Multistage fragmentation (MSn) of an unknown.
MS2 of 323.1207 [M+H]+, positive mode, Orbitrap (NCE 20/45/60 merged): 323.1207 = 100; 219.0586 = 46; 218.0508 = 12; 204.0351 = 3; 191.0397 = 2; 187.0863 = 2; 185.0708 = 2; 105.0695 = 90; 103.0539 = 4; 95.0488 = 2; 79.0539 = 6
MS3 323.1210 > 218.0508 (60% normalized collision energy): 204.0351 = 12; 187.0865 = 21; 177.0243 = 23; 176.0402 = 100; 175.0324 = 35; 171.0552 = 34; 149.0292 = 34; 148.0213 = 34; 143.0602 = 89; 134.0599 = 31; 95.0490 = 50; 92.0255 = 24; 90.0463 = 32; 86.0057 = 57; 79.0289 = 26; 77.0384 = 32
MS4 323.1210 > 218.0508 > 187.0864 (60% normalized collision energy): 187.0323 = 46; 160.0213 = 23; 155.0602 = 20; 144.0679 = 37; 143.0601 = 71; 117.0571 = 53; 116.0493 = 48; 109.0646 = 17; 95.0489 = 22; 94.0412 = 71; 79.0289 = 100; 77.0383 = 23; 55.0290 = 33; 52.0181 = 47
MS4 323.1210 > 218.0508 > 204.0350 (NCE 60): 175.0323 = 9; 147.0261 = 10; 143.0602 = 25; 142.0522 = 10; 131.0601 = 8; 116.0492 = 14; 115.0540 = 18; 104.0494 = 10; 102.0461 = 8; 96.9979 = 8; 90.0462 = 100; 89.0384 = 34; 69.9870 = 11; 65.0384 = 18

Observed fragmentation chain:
C19H19N2OS+ -(C8H9)-> C11H10N2OS+ -(CH2)-> C10H8N2OS+
Elemental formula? C19H18N2OS. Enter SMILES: COc1ccc(-c2ccc(SCc3ccccc3C)nn2)cc1.
